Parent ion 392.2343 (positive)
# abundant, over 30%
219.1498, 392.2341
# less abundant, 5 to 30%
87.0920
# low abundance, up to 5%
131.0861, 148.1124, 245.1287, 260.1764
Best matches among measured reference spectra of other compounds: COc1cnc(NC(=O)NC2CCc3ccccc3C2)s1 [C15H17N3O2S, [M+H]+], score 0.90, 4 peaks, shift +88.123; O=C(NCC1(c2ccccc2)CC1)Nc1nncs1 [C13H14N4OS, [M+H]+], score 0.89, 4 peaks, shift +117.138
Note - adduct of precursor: [M+H]+
Provide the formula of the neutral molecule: C24H29N3O2
Assign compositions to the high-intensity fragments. 219.1498 C13H19N2O+; 148.1124 C10H14N+; 87.0920 C4H11N2+
RDBE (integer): 12
Structure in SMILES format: O=C(NC1CCN(C(=O)CCc2ccccc2)C1)NC1CCC1c1ccccc1
Instrument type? Bruker timsTOF Pro 2
CE: 20 eV
Collision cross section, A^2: 194.6
